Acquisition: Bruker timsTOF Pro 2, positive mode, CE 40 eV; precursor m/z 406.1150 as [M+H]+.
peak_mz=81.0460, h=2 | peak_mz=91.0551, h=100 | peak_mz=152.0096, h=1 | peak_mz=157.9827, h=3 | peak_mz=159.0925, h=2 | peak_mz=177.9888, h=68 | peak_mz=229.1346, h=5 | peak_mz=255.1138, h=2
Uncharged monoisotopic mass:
405.1071
Candidate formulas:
C14H21Cl2N7O3 (-1.4 ppm), C18H17F2N5O2S (+1.5 ppm), C25H21Cl2N (+6.5 ppm); 173 CHNOPSFCl formulas within 10 ppm
What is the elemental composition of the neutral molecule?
C18H17F2N5O2S
Assigned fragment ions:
177.9888 C4H2F2N3OS+
Predicted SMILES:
c1(Cn2cc(C3OCCC3C(=O)Nc3nnc(C(F)F)s3)cn2)ccccc1
Best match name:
(2S,3S)-2-(1-benzyl-1H-pyrazol-4-yl)-N-[5-(difluoromethyl)-1,3,4-thiadiazol-2-yl]oxolane-3-carboxamide
